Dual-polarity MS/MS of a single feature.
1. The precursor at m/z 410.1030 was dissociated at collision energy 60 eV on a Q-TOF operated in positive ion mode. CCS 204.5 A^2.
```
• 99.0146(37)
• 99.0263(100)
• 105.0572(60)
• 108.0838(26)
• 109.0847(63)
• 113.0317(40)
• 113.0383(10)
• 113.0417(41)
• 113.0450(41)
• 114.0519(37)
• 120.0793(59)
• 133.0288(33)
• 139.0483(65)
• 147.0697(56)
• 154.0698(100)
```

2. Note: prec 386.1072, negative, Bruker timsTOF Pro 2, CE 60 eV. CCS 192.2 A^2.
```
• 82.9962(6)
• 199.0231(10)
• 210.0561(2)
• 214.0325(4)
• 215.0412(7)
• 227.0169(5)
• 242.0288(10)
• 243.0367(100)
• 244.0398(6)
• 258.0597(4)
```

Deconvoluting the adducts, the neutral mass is 387.1138 from 410.1030 as [M+Na]+; 387.1145 from 386.1072 as [M-H]-.
MolecularFormula: C20H21NO5S. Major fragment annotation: from the [M+Na]+ precursor, 133.0288 C8H5O2+; 120.0793 C6H11NNa+; 113.0317 C5H7NS+; 105.0572 C7H7N+; 99.0263 C5H7S+. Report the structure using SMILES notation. COc1cc2c(cc1OC)C(c1cccs1)N(C(=O)C1CC1C(=O)O)CC2.
